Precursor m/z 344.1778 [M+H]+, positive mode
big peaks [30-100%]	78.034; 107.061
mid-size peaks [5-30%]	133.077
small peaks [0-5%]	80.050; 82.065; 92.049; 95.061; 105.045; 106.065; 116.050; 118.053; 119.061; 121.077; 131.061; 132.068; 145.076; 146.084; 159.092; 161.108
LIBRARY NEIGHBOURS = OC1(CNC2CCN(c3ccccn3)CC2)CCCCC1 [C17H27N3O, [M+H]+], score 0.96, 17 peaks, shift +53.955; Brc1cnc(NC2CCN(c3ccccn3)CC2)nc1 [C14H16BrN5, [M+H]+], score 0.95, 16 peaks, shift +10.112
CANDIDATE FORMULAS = C16H23F2N3O3 (-0.7 ppm), C19H22FN3O2 (+2.7 ppm), C19H25N3OS (-3.8 ppm), C16H23F6N (-8.6 ppm); 44 CHNOPSFCl formulas within 10 ppm
FORMULA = C19H22FN3O2
SMILES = CN(C(=O)COc1ccccc1F)C1CCN(c2ccccn2)CC1
NAME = 2-(2-fluorophenoxy)-N-methyl-N-[1-(pyridin-2-yl)piperidin-4-yl]acetamide
INSTRUMENT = Bruker timsTOF Pro 2
COLLISION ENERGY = 60 eV
CCS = 175.8
